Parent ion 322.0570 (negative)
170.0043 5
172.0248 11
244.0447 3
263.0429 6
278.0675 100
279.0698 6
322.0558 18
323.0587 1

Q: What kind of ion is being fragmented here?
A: [M-H]-
Q: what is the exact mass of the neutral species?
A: 323.0639
Q: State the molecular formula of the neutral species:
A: C12H15F2NO5S
Q: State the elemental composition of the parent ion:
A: C12H14F2NO5S-
Q: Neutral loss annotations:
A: CO2 (carbon dioxide) to 278.0675
Q: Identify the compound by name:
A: 4-[(2,2-difluoroethyl)(ethyl)sulfamoyl]-3-methoxybenzoic acid
Q: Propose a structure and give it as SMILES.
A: CCN(CC(F)F)S(=O)(=O)c1ccc(C(=O)O)cc1OC
Q: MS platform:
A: Bruker timsTOF Pro 2
Q: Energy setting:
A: 20 eV
Q: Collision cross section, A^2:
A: 171.5
